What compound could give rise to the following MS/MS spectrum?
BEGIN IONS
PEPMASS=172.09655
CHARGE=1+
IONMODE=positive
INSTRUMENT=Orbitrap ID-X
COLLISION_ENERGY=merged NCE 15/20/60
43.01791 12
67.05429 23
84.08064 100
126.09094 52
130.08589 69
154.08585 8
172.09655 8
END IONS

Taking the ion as [M+H]+, the neutral mass is 172.09655 - 1.0073 = 171.0893 Da.
Formula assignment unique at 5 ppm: C8H13NO3 (err -1.6 ppm, RDBE 3).
Key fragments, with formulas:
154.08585 C8H12NO2+, loss of water (H2O)
130.08589 C6H12NO2+, loss of ketene (C2H2O)
126.09094 C7H12NO+, loss of formic acid (or H2O + CO) (CH2O2)
84.08064 C5H10N+, loss of C3H4O3
67.05429 C5H7+, loss of C3H7NO3
43.01791 C2H3O+, loss of C6H11NO2
Rough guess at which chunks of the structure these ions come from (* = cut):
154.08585 *C(=O)C1(NC(C)=O)CCCC1
130.08589 *NC1(C(=O)O)CCCC1
126.09094 *C1(NC(C)=O)CCCC1
84.08064 *NC1(*)CCCC1
With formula C8H13NO3, the structure that explains the spectrum is CC(=O)NC1(C(=O)O)CCCC1.
